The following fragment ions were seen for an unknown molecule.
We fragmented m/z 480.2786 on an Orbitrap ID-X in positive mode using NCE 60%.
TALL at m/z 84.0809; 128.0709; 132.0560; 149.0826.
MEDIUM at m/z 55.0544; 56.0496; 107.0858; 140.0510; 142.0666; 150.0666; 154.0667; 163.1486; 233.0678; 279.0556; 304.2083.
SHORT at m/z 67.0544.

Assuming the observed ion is [M+H]+, M is 480.2786 - 1.0073 = 479.2713 Da.
Accurate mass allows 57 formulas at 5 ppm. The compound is C27H34FN5O2 (+3.5 ppm, 13 rings plus double bonds).
Going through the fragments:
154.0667 C8H9FNO+, loss of C19H26N4O
149.0826 C7H9N4+, loss of C20H26FNO2
140.0510 C7H7FNO+, loss of C20H28N4O
132.0560 C7H6N3+, loss of C20H29FN2O2
84.0809 C5H10N+, loss of C22H25FN4O2
56.0496 C3H6N+, loss of C24H29FN4O2
55.0544 C4H7+, loss of C23H28FN5O2
Confirmed: C12CCC(C(=O)NCc3nc4ncccc4[nH]3)C1(C)CCC1C2CCC2N(C)C(=O)C(F)=CC12C (C27H34FN5O2).
Can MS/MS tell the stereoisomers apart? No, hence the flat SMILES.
